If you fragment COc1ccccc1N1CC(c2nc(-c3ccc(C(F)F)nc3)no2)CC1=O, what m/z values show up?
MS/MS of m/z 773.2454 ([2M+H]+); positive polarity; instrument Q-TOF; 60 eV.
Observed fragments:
tall:
136.0760, 387.1266
medium:
162.0916, 170.0528, 190.0861
short:
120.0455, 121.0529
